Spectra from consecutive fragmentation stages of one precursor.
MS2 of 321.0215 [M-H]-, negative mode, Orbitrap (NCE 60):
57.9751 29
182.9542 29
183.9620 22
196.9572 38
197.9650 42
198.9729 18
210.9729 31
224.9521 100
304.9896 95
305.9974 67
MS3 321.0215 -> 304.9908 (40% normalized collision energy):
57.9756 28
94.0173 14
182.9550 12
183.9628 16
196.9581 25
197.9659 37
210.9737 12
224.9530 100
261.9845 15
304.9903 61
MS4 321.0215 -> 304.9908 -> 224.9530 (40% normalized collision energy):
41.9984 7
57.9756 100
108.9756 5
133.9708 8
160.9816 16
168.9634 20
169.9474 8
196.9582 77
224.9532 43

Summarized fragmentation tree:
C13H10ClN4O2S- -(CH4)-> C12H6ClN4O2S- -(C4H4N2)-> C8H2ClN2O2S-
What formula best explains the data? C13H11ClN4O2S
Write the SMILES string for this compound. COc1ccc(Cl)c2sc(NC(=O)c3ccnn3C)nc12
